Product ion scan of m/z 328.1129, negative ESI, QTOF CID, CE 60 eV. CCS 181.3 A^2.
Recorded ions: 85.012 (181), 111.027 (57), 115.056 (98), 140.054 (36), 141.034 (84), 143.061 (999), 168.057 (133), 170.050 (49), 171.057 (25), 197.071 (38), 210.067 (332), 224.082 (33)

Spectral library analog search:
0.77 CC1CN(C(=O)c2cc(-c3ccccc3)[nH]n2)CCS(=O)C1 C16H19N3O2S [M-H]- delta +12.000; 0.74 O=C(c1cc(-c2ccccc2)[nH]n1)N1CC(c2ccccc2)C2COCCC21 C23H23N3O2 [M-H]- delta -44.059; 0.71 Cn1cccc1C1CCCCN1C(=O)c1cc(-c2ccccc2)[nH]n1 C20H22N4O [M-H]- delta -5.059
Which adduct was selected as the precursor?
[M-H]-
Molecular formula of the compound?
C17H19N3O2S
Exam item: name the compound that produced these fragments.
3-(5-phenyl-1H-pyrazole-3-carbonyl)-9lambda4-thia-3-azabicyclo[4.2.1]nonan-9-one
SMILES:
O=C(c1cc(-c2ccccc2)[nH]n1)N1CCC2CCC(C1)S2=O
